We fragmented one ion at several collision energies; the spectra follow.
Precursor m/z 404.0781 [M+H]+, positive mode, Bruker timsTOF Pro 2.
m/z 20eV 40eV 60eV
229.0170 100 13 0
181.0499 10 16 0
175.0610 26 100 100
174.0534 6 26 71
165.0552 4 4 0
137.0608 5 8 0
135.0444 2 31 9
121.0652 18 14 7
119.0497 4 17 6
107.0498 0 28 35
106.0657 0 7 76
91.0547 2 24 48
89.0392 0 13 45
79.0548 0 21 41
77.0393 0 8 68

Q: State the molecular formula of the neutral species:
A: C17H16F3NO5S
Q: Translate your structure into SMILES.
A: COc1ccc(CC(=O)O)cc1S(=O)(=O)Nc1ccc(C)c(C(F)(F)F)c1
